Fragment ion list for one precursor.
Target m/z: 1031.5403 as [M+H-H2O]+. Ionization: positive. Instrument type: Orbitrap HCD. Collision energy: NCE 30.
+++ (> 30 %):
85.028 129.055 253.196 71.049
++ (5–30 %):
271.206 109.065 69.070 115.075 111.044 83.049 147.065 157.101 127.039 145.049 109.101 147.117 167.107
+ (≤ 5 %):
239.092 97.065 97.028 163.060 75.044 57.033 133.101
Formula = C51H84O22
Smiles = CC(CCC1(O)OC2CC3C4CC=C5CC(OC6OC(CO)C(OC7OC(C)C(O)C(O)C7O)C(O)C6OC6OC(C)C(O)C(O)C6O)CCC5(C)C4CCC3(C)C2C1C)COC1OC(CO)C(O)C(O)C1O
Name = Protodioscin
